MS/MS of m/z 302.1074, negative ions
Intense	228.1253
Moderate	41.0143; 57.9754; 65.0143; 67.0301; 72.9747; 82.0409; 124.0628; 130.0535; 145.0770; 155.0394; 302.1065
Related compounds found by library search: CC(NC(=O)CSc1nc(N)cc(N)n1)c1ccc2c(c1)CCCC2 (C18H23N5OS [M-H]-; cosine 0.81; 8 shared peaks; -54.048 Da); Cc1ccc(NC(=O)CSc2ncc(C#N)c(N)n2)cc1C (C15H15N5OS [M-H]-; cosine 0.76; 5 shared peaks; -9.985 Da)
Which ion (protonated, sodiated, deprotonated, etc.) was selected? [M-H]-
Candidate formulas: C10H22FNO6S (-1.7 ppm), C14H17N5OS (-2.3 ppm), C15H18N3O2P (+3.3 ppm); 17 CHNOPSFCl formulas within 5 ppm
Formula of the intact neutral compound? C14H17N5OS
Give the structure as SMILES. CC(NC(=O)CSc1nc(N)cc(N)n1)c1ccccc1
Instrument: Orbitrap ID-X, MSn scans merged into one pseudo-MS2
Collision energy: stepped or merged NCE 20/30/40/60
